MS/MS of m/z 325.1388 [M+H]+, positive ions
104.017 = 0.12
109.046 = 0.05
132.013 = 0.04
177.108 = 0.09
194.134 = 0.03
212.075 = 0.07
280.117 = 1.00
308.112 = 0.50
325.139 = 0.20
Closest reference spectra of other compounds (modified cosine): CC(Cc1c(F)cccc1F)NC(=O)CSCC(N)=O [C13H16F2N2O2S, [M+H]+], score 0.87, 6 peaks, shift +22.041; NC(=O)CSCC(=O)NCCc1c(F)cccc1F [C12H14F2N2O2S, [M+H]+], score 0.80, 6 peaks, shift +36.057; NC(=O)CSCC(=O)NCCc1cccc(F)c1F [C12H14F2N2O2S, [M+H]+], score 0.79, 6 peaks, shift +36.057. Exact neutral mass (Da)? 324.1308. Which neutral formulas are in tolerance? C16H21FN2O2S (+2.3 ppm), C11H16N8O4 (+6.4 ppm), C8H18ClFN10O (-6.9 ppm), C9H18F2N8OS (+7.1 ppm), C10H22Cl2N8 (-9.0 ppm); 50 CHNOPSFCl formulas within 10 ppm. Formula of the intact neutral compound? C16H21FN2O2S. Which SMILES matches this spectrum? NC(=O)CSCC(=O)NCC1(c2ccc(F)cc2)CCCC1. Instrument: Bruker timsTOF Pro 2. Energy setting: 20 eV. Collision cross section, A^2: 176.4.
